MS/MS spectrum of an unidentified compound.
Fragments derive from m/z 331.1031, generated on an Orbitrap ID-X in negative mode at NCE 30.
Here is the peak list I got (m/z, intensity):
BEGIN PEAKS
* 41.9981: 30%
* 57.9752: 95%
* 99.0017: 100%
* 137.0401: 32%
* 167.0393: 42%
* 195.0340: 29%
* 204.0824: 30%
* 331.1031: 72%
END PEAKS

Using [M-H]-, the arithmetic 331.1031 + 1.0073 gives 332.1104 Da for M.
Neutral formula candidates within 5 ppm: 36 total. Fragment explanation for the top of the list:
C16H17FN4OS -1.0 ppm, 100%
C9H14F2N10S +3.6 ppm, 92%
C13H18F2N4O2S -4.4 ppm, 91%
Result: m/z 41.9981 explained (CNO-, C16H17FN4OS); not explained (C9H14F2N10S).
The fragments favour C16H17FN4OS (-1.0 ppm; RDBE 10).
Fragment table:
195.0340 C7H7N4OS-, loss of C9H9F
167.0393 C6H7N4S-, loss of C10H9FO
99.0017 C3H3N2S-, loss of C13H13FN2O
41.9981 CNO-, loss of C15H16FN3S; cyanate
Candidate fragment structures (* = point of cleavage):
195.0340 *C(=O)NC1CN(c2nnc(C)s2)C1
167.0393 *NC1CN(c2nnc(C)s2)C1
99.0017 *c1nnc(C)s1
Result: 1-(4-Fluorophenyl)-N-[1-(5-methyl-1,3,4-thiadiazol-2-yl)azetidin-3-yl]cyclopropane-1-carboxamide | C16H17FN4OS | Cc1nnc(N2CC(NC(=O)C3(c4ccc(F)cc4)CC3)C2)s1
